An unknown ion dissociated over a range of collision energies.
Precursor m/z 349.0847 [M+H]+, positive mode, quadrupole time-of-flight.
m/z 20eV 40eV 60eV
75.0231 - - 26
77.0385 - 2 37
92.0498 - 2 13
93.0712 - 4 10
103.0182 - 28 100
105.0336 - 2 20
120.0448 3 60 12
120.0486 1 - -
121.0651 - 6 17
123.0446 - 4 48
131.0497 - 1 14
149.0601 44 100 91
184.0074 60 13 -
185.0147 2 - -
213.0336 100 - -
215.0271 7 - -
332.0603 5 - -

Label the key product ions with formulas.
184.0074 C7H6NO3S+, 149.0601 C9H9O2+, 131.0497 C9H7O+, 123.0446 C7H7O2+, 121.0651 C8H9O+, 120.0448 C7H6NO+, 105.0336 C7H5O+, 103.0182 C7H3O+
Suggest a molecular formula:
C16H16N2O5S
Annotation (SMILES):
NC(=O)c1ccc(S(=O)(=O)NCc2ccc3c(c2)OCCO3)cc1
